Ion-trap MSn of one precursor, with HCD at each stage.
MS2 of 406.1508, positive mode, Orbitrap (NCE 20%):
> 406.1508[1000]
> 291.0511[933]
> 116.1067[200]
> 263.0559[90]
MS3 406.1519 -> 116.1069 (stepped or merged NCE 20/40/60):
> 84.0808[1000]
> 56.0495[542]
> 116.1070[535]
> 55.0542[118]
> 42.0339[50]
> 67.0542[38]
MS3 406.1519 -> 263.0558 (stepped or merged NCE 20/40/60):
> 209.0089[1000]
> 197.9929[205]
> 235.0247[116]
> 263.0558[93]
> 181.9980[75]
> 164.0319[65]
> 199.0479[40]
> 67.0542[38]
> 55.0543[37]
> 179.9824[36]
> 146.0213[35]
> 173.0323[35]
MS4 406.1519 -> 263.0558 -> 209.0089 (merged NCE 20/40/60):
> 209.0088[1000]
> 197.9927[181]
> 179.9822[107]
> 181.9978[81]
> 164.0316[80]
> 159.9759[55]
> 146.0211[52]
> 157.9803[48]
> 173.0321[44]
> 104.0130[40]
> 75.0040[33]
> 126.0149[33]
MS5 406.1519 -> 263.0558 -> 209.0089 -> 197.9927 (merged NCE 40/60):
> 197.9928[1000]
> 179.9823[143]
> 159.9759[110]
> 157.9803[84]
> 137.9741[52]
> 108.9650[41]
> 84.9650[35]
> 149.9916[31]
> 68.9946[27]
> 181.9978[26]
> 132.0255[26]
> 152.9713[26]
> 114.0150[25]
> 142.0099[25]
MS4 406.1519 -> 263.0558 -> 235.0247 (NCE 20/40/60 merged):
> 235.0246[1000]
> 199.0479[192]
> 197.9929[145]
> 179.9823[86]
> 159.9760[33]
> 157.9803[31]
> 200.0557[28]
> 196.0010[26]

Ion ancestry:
C18H24ClF3N3O2+ -(C12H10ClF3N2O)-> C6H14NO+
C18H24ClF3N3O2+ -(C7H13NO2)-> C11H11ClF3N2+ -(C4H6)-> C7H5ClF3N2+
C18H24ClF3N3O2+ -(C7H13NO2)-> C11H11ClF3N2+ -(C2H4)-> C9H7ClF3N2+
{"adduct": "[M+H]+", "formula": "C18H23ClF3N3O2", "smiles": "COC1CCCN(C(=O)C2CCN(c3ncc(C(F)(F)F)cc3Cl)CC2)C1"}
